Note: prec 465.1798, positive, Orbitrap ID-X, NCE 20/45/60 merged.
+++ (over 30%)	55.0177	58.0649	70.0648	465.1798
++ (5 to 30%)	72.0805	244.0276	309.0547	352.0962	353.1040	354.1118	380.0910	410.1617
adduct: [M+H]+
formula: C24H25ClN6O2
smiles: C=CC(=O)Nc1cccc(Oc2nc(Nc3ccc(N4CCN(C)CC4)cc3)ncc2Cl)c1
